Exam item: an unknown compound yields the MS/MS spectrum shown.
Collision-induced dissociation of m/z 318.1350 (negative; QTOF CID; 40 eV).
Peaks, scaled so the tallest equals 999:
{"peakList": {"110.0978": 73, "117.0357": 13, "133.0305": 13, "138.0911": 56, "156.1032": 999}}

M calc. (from [M-H]-): 318.1350 + 1.0073 = 319.1423 Da
37 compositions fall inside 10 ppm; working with C17H21NO5 (+1.0 ppm; RDBE 8).
My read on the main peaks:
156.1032 C8H14NO2-, loss of C9H6O3
138.0911 C8H12NO-, loss of C9H8O4
110.0978 C7H12N-, loss of C10H8O5
Output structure O=C(O)CCC1CCCCN1C(=O)Cc1ccc2c(c1)OCO2, formula C17H21NO5.
